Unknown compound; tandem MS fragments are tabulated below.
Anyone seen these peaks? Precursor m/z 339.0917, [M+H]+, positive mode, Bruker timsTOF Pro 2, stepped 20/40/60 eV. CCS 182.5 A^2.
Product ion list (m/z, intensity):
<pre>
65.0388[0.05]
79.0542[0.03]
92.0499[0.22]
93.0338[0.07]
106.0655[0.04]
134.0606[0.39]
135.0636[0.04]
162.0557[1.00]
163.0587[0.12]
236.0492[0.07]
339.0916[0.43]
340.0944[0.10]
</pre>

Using [M+H]+, the arithmetic 339.0917 - 1.0073 gives 338.0844 Da for M.
Accurate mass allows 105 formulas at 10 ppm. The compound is C17H14N4O2S (+2.0 ppm, 13 rings plus double bonds).
Interpretation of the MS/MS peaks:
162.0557 C9H8NO2+, loss of C8H7N3S
134.0606 C8H8NO+, loss of C9H7N3OS
106.0655 C7H8N+, loss of C10H7N3O2S
92.0499 C6H6N+, loss of C11H9N3O2S
The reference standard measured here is 3-acetamido-N-(3-phenyl-1,2,4-thiadiazol-5-yl)benzamide, C17H14N4O2S, CC(=O)Nc1cccc(C(=O)Nc2nc(-c3ccccc3)ns2)c1.
